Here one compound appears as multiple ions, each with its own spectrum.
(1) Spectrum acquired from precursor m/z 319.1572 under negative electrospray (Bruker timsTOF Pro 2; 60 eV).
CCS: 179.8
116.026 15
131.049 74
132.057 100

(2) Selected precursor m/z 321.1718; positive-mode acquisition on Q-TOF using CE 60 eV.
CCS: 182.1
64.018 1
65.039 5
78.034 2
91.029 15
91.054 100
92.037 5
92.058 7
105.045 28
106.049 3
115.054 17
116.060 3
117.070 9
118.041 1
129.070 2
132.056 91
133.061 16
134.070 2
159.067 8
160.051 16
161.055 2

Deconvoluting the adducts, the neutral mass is 320.1645 from 319.1572 as [M-H]-; 320.1645 from 321.1718 as [M+H]+.
1. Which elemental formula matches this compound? C19H20N4O
2. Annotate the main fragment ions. from the [M-H]- precursor, 132.057 C7H6N3-; 131.049 C9H7O-; 116.026 C6H2N3-
3. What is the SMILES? Cc1nc2c(C(=O)NCC3(c4ccccc4)CCC3)ccnc2[nH]1
